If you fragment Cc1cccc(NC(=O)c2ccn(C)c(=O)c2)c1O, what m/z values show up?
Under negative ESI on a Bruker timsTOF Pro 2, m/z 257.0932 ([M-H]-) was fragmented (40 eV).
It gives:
large (> 30 %)	148.0406
medium (5–30 %)	80.0510 / 108.0455 / 120.0461 / 132.0456
small (≤ 5 %)	156.0451
CCS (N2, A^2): 160.9
